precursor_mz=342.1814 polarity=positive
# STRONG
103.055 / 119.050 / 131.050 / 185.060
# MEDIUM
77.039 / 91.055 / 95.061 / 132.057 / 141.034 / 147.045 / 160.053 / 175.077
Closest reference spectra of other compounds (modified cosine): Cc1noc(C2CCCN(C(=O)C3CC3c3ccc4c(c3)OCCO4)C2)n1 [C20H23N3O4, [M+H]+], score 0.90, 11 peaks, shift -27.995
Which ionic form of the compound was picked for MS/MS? [M+H]+
Proposed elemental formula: C19H23N3O3
Annotate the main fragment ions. 185.060 C12H9O2+, 175.077 C11H11O2+, 131.050 C9H7O+, 119.050 C8H7O+, 103.055 C8H7+
Which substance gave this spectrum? 2-(2,3-dihydro-1,4-benzodioxin-6-yl)-N-[3-(5-methyl-1H-pyrazol-4-yl)propyl]cyclopropane-1-carboxamide
Structure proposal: Cc1[nH]ncc1CCCNC(=O)C1CC1c1ccc2c(c1)OCCO2
Which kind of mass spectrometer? Bruker timsTOF Pro 2
Energy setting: 60 eV
Collision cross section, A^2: 179.0
